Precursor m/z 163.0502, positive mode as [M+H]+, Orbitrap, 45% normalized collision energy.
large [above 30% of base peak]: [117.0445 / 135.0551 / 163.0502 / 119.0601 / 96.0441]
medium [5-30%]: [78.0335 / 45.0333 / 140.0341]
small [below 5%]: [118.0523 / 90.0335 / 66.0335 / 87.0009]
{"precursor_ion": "C8H7N2O2+", "fragments": "135.0551 C7H7N2O+, 119.0601 C7H7N2+, 118.0523 C7H6N2+, 117.0445 C7H5N2+", "formula": "C8H6N2O2", "smiles": "O=C(O)c1ccn2ccnc2c1"}
